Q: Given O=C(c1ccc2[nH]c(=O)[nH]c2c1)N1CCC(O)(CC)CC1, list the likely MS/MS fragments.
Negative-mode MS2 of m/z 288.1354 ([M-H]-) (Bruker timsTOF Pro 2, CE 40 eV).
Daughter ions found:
tall [>30%]: 132.033 [C7H4N2O-]	176.047 [C8H6N3O2-]	188.047 [C9H6N3O2-]	270.126 [C15H16N3O2-]	288.136 [C15H18N3O3-]
medium [5-30%]: 133.041 [C7H5N2O-]	145.041 [C8H5N2O-]	258.089 [C13H12N3O3-]
short [<5%]: 158.036 [C8H4N3O-]	160.028 [C8H4N2O2-]	202.062 [C10H8N3O2-]	254.094 [C14H12N3O2-]
CCS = 176.3
